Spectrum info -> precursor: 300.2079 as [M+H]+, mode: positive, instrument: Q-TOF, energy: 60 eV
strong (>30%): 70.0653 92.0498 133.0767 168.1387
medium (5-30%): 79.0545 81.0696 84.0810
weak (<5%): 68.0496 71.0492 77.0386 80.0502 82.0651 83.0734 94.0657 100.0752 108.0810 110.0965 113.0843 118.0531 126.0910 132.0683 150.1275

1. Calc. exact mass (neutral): 299.1998
2. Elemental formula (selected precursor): C18H26N3O+
3. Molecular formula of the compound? C18H25N3O
4. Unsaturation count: 8
5. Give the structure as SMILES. c12ccccc1n(C)c(C1CCCN1CC(O)CCC=C)n2
